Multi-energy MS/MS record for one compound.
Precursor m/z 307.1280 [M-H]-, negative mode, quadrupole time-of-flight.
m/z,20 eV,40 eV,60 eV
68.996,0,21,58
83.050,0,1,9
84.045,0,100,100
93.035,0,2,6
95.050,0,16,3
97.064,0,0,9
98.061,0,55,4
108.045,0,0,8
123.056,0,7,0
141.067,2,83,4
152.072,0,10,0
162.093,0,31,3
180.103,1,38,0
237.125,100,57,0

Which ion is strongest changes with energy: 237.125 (C12H17N2O3-) at the low end, 84.045 (C4H6NO-) at the high end.
Assigned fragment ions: 237.125 C12H17N2O3-, 180.103 C10H14NO2-, 162.093 C10H12NO-, 152.072 C8H10NO2-, 141.067 C6H9N2O2-, 98.061 C5H8NO-, 95.050 C6H7O-, 84.045 C4H6NO-
Give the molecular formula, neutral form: C13H19F3N2O3
Annotation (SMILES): CNC(=O)C1(C(=O)N2CCCC(O)(C(F)(F)F)CC2)CC1
